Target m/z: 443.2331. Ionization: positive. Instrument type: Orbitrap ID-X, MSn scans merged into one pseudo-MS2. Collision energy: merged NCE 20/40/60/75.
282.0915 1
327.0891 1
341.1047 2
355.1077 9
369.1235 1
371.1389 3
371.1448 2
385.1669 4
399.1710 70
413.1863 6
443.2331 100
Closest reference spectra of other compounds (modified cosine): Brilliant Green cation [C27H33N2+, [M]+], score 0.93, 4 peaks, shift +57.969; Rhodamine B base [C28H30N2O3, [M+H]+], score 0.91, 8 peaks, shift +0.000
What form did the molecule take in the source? [M]+
Which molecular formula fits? C28H31N2O3+
Fragment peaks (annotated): 413.1863 C26H25N2O3+, 399.1710 C25H23N2O3+, 385.1669 C25H23NO3+
Which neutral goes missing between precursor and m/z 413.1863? C2H6
Compound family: Organoheterocyclic compounds > Benzopyrans > 1-benzopyrans
Which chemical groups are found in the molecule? carboxylic acid; aniline nitrogen; benzene ring
2D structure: c1ccc(C(=O)O)c(-c2c3ccc(=[N+](CC)CC)cc-3oc3cc(N(CC)CC)ccc23)c1
Best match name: Rhodamine B cation
